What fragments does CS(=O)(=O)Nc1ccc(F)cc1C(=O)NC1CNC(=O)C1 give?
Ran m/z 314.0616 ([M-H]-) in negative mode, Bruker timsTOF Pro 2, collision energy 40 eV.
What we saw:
tall, >30%: m/z 135.037	153.047
medium, 5-30%: m/z 110.041	172.995	188.019	236.085
short, <5%: m/z 109.034	115.030	231.024
Ion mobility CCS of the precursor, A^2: 166.8
